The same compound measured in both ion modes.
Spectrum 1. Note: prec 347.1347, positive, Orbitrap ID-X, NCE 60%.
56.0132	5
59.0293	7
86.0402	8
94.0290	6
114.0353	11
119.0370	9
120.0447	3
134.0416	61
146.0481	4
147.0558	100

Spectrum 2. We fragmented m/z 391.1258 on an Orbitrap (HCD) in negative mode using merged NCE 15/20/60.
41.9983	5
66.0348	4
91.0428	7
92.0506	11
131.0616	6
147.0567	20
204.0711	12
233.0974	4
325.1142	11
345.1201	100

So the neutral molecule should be 346.1274 from 347.1347 as [M+H]+, 346.1276 from 391.1258 as [M+HCOO]-.
FORMULA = C14H20F2N4O2S
FRAGMENTS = from the [M+HCOO]- precursor, 345.1201 C14H19F2N4O2S-, 325.1142 C14H18FN4O2S-, 147.0567 C8H7N2O-, 131.0616 C8H7N2-, 92.0506 C6H6N-
SMILES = CN=S(=O)(c1ccc(NC(=O)N2CCC(F)(F)C2)cc1)N(C)C
